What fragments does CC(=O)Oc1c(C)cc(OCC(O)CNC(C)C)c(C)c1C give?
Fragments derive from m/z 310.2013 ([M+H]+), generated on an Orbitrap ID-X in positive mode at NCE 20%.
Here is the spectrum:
ABUNDANT (30-100%):
310.202
LESS ABUNDANT (5-30%):
72.081, 98.096, 116.107, 191.107, 233.118, 268.155
LOW ABUNDANCE (0-5%):
56.049, 74.060, 207.102
